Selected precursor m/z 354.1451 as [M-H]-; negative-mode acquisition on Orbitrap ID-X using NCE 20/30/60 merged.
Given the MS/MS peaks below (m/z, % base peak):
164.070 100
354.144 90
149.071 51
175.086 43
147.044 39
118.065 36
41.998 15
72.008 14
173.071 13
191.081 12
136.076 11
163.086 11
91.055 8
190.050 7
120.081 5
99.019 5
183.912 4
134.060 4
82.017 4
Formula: C19H21N3O4
Smiles: O=C(Cn1nc2c(cc1=O)CCCC2)NC(Cc1ccccc1)C(=O)O
